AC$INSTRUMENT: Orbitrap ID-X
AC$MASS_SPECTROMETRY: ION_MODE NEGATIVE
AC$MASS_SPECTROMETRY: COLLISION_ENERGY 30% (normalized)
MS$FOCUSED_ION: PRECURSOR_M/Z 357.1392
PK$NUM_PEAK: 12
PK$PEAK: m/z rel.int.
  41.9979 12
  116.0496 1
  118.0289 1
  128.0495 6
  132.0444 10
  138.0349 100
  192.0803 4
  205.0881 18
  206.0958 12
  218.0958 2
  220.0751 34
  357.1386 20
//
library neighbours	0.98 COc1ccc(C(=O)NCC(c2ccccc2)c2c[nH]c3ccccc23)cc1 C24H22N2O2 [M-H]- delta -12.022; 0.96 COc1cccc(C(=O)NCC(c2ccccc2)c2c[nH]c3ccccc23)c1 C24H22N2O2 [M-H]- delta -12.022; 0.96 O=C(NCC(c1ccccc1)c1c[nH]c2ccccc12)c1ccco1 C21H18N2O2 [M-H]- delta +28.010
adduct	[M-H]-
neutral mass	358.1481
formula	C23H19FN2O
precursor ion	C23H18FN2O-
diagnostic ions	41.9979 = cyanate
smiles	[nH]1cc(C(CNC(=O)c2ccc(F)cc2)c2ccccc2)c2ccccc12
name	4-fluoro-N-[2-(1H-indol-3-yl)-2-phenylethyl]benzamide
